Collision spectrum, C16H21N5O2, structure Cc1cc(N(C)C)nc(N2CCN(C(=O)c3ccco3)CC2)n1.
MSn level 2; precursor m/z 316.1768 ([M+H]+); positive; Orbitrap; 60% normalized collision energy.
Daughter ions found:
mass=70.0648;height=3 C4H8N+, mass=95.0124;height=100 C5H3O2+, mass=95.0602;height=3 C5H7N2+, mass=109.0756;height=3 C6H9N2+, mass=120.0443;height=4 C7H6NO+, mass=136.0868;height=5 C7H10N3+, mass=138.0548;height=27 C7H8NO2+, mass=153.1132;height=4 C7H13N4+, mass=154.0973;height=7, mass=164.0705;height=9 C9H10NO2+, mass=177.1130;height=3 C9H13N4+, mass=179.1292;height=51 C9H15N4+, mass=205.1447;height=3 C11H17N4+
